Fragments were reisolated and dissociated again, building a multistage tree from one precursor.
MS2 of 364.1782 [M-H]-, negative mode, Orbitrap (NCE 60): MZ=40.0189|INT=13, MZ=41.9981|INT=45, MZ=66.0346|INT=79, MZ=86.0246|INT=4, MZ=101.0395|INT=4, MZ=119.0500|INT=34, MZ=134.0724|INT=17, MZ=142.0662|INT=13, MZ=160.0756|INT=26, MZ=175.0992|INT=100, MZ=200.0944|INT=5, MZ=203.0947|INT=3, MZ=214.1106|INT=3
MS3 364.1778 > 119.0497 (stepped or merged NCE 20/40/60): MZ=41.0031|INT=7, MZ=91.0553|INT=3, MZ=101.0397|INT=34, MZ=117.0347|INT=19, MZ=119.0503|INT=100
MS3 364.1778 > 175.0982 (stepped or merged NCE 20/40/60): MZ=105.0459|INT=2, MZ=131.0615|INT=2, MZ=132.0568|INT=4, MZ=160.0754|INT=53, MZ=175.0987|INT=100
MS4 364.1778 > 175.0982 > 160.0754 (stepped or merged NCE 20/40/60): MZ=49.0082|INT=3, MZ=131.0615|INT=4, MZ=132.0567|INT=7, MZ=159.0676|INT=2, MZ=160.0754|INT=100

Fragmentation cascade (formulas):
C20H22N5O2- -(C12H15N5O)-> C8H7O-
C20H22N5O2- -(C11H11NO2)-> C9H11N4- -(CH3)-> C8H8N4-
{"formula": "C20H23N5O2", "smiles": "Cc1nn(C)c(C)c1-c1cc(C(=O)N2CCOC(c3ccccc3)C2)[nH]n1"}
